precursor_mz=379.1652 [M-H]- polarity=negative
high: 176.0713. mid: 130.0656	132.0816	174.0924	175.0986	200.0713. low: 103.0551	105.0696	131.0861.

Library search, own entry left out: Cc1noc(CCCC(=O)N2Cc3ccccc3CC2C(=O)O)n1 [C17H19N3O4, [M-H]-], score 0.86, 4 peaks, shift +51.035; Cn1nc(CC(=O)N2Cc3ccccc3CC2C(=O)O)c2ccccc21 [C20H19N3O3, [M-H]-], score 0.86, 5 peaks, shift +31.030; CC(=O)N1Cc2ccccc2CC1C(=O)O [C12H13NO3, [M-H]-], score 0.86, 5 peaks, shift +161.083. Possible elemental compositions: C22H24N2O4 (-3.0 ppm), C15H24N8O2S (-4.8 ppm), C10H27F3N8S2 (-7.2 ppm); 84 CHNOPSFCl formulas within 10 ppm. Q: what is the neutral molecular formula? C22H24N2O4. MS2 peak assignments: 200.0713 C12H10NO2-; 176.0713 C10H10NO2-; 174.0924 C11H12NO-; 132.0816 C9H10N-; 130.0656 C9H8N-. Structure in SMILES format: CC(=O)NC(CC(=O)N1Cc2ccccc2CC1C(=O)O)c1ccc(C)cc1. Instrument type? Bruker timsTOF Pro 2. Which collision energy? 40 eV. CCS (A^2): 197.4.
